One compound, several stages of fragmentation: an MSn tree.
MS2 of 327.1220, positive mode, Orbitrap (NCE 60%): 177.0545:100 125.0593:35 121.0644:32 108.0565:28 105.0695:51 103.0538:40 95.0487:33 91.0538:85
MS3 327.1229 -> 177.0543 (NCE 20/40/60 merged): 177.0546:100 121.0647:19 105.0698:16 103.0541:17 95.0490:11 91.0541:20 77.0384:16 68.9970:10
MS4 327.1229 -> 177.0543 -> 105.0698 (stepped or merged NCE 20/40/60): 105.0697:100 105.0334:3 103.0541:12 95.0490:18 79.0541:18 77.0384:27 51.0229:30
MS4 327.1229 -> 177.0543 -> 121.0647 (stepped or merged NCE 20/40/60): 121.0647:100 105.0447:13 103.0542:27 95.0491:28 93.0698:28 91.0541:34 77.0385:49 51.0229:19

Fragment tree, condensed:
C19H19O5+ -(C9H10O2)-> C10H9O3+ -(C2O3)-> C8H9+
C19H19O5+ -(C9H10O2)-> C10H9O3+ -(C2O2)-> C8H9O+
Which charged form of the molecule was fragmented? [M+H]+. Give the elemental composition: C19H18O5. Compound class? Coumarins and derivatives. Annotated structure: COc1cccc(OCCOc2ccc3c(C)cc(=O)oc3c2)c1.
